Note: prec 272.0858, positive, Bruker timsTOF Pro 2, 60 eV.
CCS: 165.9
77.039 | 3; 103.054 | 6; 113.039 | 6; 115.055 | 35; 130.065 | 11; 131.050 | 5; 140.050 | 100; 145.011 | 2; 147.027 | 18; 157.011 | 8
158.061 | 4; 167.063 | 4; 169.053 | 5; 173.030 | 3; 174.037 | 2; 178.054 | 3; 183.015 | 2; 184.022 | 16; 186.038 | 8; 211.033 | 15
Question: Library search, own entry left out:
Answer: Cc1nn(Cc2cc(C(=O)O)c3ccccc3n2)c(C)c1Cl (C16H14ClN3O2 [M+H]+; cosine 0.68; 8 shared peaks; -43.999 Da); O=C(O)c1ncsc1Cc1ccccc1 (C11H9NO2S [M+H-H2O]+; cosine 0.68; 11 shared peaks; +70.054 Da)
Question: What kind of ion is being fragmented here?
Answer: [M+H]+
Question: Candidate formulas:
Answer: C14H13N3OS (+2.2 ppm), C13H15ClFNO2 (+3.6 ppm), C8H15F2N3O3S (-6.3 ppm), C6H9F4N7O (-7.2 ppm); 27 CHNOPSFCl formulas within 10 ppm
Question: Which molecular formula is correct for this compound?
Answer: C14H13N3OS
Question: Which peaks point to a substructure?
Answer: 77.039 = phenyl
Question: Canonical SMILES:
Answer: NCCn1cnc2scc(-c3ccccc3)c2c1=O
